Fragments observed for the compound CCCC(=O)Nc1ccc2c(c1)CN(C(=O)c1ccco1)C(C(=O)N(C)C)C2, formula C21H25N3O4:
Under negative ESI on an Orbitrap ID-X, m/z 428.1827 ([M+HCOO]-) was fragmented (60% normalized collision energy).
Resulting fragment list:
41.998:74 44.998:999 110.024:63 118.066:56 171.055:24 188.107:341 199.050:52 201.102:63 215.118:60 309.123:21 382.177:38
